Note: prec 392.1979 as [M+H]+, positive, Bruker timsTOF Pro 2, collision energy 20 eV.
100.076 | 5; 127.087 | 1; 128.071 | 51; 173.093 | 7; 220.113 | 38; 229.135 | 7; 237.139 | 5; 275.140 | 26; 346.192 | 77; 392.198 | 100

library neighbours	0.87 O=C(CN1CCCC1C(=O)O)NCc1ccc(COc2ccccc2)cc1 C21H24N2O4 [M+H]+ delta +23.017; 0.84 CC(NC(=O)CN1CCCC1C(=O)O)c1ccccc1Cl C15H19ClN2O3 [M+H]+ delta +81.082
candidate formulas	C22H30ClNO3 (-2.0 ppm), C11H29N5O10 (-2.1 ppm), C23H25N3O3 (+2.6 ppm), C13H31FN3O7P (+5.8 ppm), C15H32ClF2N3O2S (+8.8 ppm); 78 CHNOPSFCl formulas within 10 ppm
formula	C23H25N3O3
precursor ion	C23H26N3O3+
fragments	346.192 C22H24N3O+, 275.140 C15H19N2O3+, 229.135 C14H17N2O+, 220.113 C16H14N+, 128.071 C6H10NO2+
smiles	O=C(CN1CCCC1C(=O)O)NCC(c1ccccc1)c1c[nH]c2ccccc12
